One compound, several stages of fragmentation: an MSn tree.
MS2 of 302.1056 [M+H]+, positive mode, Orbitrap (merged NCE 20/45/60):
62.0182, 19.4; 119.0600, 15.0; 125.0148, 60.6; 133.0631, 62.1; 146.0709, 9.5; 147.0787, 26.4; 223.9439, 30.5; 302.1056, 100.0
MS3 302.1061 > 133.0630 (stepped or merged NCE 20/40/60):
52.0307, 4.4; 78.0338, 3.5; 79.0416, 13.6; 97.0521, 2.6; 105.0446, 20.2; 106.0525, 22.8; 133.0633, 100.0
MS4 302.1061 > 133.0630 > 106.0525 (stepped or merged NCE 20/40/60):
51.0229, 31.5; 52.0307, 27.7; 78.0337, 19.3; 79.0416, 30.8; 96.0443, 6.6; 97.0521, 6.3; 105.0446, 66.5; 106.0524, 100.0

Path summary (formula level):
C16H17ClN3O+ -(C9H10ClO)-> C7H7N3+ -(CHN)-> C6H6N2+
- Molecular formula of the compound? C16H16ClN3O
- What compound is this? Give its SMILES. OCCNc1nc2ccccc2n1Cc1cccc(Cl)c1
